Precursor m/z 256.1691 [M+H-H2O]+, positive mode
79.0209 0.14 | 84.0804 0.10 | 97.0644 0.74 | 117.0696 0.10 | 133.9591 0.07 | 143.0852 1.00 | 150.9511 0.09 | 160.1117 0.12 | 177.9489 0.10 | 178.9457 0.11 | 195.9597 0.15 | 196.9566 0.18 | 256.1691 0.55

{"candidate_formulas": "C7H21F2N7O2 (-0.3 ppm), C12H24ClN5 (+1.3 ppm), C17H23NO2 (-1.8 ppm), C12H23F4NO (+3.0 ppm), C10H20FN7O (+3.9 ppm); 6 CHNOPSFCl formulas within 5 ppm", "formula": "C17H23NO2", "precursor_ion": "C17H22NO+", "smiles": "CC1(C)CC1C(=O)NCC1CCC(c2ccccc2)O1", "instrument": "Orbitrap ID-X", "collision_energy": "NCE 20%"}
